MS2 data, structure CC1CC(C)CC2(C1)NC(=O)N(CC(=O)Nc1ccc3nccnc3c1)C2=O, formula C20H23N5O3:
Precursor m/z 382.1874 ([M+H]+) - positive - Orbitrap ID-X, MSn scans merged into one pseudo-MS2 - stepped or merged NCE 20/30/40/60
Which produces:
382.1871;16 [C20H24N5O3+]
227.1392;20
209.1286;14 [C11H17N2O2+]
181.1336;48 [C10H17N2O+]
146.0712;100 [C8H8N3+]
138.1277;18 [C9H16N+]
119.0603;19 [C7H7N2+]
109.1011;16 [C8H13+]
92.0494;22 [C6H6N+]
67.0541;12 [C5H7+]
65.0385;16 [C5H5+]
56.0131;9 [C2H2NO+]
